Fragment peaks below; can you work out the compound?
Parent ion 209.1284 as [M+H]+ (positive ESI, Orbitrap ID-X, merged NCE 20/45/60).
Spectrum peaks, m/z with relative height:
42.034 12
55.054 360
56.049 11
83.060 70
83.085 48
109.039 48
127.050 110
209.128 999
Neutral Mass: 208.1212
Precursor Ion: C11H17N2O2+
Fragments: 127.050 C5H7N2O2+, 109.039 C5H5N2O+, 83.085 C6H11+, 83.060 C4H7N2+, 55.054 C4H7+
Formula: C11H16N2O2
Rdbe: 5
Groups: carboxylic acid, pyrazole
Smiles: C1CCCCC1c1nn(C)cc1C(=O)O
